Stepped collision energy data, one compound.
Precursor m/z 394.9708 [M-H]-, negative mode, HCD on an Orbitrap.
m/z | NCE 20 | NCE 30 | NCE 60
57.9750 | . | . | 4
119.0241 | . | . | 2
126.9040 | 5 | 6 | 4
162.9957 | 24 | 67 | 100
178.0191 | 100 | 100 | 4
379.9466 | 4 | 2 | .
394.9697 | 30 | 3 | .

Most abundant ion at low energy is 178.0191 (C8H6N2OS-); at high energy it is 162.9957 (C7H3N2OS-).
Molecular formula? C15H13IN2OS. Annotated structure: COc1ccc2nc(SCc3cccc(I)c3)[nH]c2c1. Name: 2-{[(3-IODOPHENYL)METHYL]SULFANYL}-5-METHOXY-1H-1,3-BENZODIAZOLE.
